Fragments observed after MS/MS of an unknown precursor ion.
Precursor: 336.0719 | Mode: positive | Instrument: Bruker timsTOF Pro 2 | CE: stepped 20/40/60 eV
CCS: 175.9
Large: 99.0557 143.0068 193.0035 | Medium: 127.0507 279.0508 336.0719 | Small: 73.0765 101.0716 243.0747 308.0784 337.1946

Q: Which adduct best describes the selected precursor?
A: [M+H]+
Q: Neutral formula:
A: C13H13ClF3N3O2
Q: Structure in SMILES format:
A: O=C1CN(C(=O)NC(c2ccc(Cl)cc2)C(F)(F)F)CCN1
Q: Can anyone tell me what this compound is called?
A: N-[1-(4-chlorophenyl)-2,2,2-trifluoroethyl]-3-oxopiperazine-1-carboxamide
